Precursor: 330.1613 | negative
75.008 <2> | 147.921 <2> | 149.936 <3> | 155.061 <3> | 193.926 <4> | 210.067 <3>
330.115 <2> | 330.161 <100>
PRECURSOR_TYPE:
[M-H]-
Composition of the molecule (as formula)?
C21H21N3O
Top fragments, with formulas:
210.067 C12H8N3O-, 155.061 C10H7N2-
Anyone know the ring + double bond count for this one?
13
In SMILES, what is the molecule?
C(NC(=O)c1ccc(CCC)cc1)c1cccnc1-c1ccncc1
Name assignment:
N-([2,4'-bipyridin]-3-ylmethyl)-4-propylbenzamide
Instrument:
Orbitrap ID-X
CE:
NCE 20%
